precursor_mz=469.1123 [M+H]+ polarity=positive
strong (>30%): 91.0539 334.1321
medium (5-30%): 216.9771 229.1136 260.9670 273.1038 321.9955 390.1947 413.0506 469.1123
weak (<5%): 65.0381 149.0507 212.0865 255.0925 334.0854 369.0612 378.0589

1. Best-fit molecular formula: C21H26BrFN2O4
2. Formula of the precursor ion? C21H27BrFN2O4+
3. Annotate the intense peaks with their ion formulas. 413.0506 C17H19BrFN2O4+, 390.1947 C21H27FN2O4+, 334.1321 C17H19FN2O4+, 321.9955 C10H12BrFN2O4+, 260.9670 C8H7BrFN2O2+, 216.9771 C7H7BrFN2+, 91.0539 C7H7+
4. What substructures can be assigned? alcohol; aniline nitrogen; carbamate; benzene ring; aryl fluoride; aryl bromide
5. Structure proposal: CC(C)(C)OC(=O)Nc1cc(Br)c(NCC(O)COCc2ccccc2)cc1F
6. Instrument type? Orbitrap ID-X
7. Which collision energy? NCE 15/20/60 merged
